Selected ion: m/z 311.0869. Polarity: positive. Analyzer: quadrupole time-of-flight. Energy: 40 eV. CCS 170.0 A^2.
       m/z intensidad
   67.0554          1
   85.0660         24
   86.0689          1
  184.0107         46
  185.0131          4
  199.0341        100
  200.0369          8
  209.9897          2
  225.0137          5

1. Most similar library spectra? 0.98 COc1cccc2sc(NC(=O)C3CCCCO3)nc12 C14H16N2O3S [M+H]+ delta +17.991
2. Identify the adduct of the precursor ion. [M+H]+
3. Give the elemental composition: C14H15FN2O3S
4. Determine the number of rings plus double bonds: 8
5. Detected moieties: amide, methoxy, benzene ring, thiazole, aryl fluoride
6. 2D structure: COc1cc(F)cc2sc(NC(=O)C3CCCCO3)nc12
